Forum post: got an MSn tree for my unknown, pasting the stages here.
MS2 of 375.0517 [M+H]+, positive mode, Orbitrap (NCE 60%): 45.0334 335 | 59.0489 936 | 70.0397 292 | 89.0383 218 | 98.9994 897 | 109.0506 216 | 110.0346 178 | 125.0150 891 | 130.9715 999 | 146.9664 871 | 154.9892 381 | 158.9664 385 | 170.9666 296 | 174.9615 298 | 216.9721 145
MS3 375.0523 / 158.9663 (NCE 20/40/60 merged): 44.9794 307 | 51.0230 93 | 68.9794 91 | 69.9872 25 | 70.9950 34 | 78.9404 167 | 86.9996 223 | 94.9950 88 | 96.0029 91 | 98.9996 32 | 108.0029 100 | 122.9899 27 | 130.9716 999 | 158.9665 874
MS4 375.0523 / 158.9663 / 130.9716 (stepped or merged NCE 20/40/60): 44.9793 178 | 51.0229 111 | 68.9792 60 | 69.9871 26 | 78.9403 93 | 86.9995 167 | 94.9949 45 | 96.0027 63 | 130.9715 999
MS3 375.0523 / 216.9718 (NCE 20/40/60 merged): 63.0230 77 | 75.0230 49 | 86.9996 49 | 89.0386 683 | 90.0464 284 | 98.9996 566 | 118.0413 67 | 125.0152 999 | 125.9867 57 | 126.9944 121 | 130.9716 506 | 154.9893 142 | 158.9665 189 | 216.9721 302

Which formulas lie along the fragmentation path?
C13H16ClN4O5S+, minus C7H12N4O4 gives C6H4ClOS+, minus CO gives C5H4ClS+
C13H16ClN4O5S+, minus C5H10N4O2 gives C8H6ClO3S+
{"formula": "C13H15ClN4O5S", "smiles": "COCCOc1ccc(Cl)cc1S(=O)(=O)NC(=O)Cn1cncn1"}
